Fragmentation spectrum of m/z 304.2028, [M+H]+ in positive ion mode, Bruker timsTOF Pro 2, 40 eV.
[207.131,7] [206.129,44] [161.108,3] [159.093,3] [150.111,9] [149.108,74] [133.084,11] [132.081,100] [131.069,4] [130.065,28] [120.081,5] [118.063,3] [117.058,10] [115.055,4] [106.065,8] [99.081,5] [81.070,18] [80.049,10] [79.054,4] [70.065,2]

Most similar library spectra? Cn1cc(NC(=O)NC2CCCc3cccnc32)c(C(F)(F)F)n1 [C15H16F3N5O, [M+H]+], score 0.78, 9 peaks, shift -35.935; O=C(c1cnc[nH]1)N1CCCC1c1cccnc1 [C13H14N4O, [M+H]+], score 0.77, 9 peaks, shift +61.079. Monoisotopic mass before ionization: 303.1947. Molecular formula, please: C17H25N3O2. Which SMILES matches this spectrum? O=C(CNC(=O)CCC(C)C)N1CCCC1c1cccnc1. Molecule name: 4-methyl-N-{2-oxo-2-[2-(pyridin-3-yl)pyrrolidin-1-yl]ethyl}pentanamide.
